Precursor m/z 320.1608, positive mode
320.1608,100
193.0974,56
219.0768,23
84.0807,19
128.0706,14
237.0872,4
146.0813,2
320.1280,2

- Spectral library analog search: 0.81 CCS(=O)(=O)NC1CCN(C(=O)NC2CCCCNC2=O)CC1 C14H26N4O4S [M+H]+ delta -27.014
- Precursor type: [M+H]+
- Candidate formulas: C8H23ClFN7O3 (+0.1 ppm), C16H21N3O4 (+1.0 ppm), C11H24F3N3O2S (-1.9 ppm), C14H26NO5P (-4.2 ppm), C15H26ClNO4 (-4.7 ppm); 16 CHNOPSFCl formulas within 5 ppm
- Which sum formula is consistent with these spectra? C16H21N3O4
- Main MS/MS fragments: 219.0768 C11H11N2O3+, 193.0974 C10H13N2O2+, 128.0706 C6H10NO2+, 84.0807 C5H10N+
- Structural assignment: COC(=O)c1cnc2c(c1)CCCN2C(=O)N1CCCC(O)C1
- Instrument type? Orbitrap ID-X
- Collision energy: NCE 20%
